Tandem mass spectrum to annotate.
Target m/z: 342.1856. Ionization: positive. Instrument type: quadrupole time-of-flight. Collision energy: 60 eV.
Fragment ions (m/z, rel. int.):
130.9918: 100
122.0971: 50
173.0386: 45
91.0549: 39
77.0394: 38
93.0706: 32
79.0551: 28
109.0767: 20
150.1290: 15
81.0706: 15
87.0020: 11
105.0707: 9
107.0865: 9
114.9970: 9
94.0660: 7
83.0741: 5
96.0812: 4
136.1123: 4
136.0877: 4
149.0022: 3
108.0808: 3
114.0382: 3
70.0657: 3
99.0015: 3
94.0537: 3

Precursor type [M+H]+; M(neutral) = 342.1856 - 1.0073 = 341.1783 Da.
Accurate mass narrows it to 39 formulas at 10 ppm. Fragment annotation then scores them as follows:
C14H21F2N7O +2.2 ppm, 72%
C16H27N3O3S +3.0 ppm, 100%
C10H28N7O2PS +6.0 ppm, 80%
C18H28ClNO3 +7.5 ppm, 80%
C9H24FN9O2S +7.5 ppm, 81%
Top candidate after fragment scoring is C16H27N3O3S at +3.0 ppm with RDBE 5.
Fragment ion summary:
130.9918 C3H3N2O2S+, loss of C13H25NO
122.0971 C8H12N+, loss of C8H16N2O3S
109.0767 C6H9N2+, loss of C10H19NO3S
93.0706 C7H9+, loss of C9H19N3O3S
91.0549 C7H7+, loss of C9H21N3O3S
79.0551 C6H7+, loss of C10H21N3O3S
77.0394 C6H5+, loss of C10H23N3O3S
Match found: C16H27N3O3S / CC(C)n1cnc(S(=O)(=O)N2CCCC2C2CCCCC2O)c1
